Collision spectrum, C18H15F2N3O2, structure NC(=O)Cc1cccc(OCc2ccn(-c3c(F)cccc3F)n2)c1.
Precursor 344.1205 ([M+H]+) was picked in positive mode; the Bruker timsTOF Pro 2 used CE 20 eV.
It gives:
x=193.0582, abundance=1.00
x=327.0947, abundance=0.31
x=299.0998, abundance=0.26
x=344.1212, abundance=0.04
CCS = 170.6
